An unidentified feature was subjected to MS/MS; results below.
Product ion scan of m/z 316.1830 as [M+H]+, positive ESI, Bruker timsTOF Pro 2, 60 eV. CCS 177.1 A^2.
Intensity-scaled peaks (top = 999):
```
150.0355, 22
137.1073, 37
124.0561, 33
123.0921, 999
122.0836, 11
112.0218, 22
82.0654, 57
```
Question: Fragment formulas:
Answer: 137.1073 C8H13N2+; 124.0561 C7H7FN+; 123.0921 C7H11N2+; 82.0654 C5H8N+
Question: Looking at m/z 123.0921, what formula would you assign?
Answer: C7H11N2+
Question: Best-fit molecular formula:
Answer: C18H22FN3O
Question: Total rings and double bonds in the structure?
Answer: 9
Question: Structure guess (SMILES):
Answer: n1c(C)c(CCC(=O)N2CCCc3ccc(F)cc32)c(C)n1C
